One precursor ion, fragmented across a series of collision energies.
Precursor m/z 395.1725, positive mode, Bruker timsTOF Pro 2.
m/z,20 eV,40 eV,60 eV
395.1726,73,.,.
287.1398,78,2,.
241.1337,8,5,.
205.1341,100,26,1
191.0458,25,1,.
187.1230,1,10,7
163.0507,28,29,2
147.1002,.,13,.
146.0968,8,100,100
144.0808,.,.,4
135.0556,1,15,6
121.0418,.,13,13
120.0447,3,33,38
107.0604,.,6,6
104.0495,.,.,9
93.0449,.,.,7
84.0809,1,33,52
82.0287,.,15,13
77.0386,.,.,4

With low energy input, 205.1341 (C12H17N2O+) is the prominent product ion; with high energy input, 146.0968 (C10H12N+) is.
Adduct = [M+H]+
Fragments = 205.1341 C12H17N2O+, 191.0458 C9H7N2O3+, 187.1230 C12H15N2+, 163.0507 C8H7N2O2+, 146.0968 C10H12N+, 135.0556 C7H7N2O+, 121.0418 C6H5N2O+, 120.0447 C7H6NO+
Formula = C21H22N4O4
Smiles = CN(C(=O)CCc1nc(-c2ccco2)no1)C1CCCN(c2ccccc2)C1=O
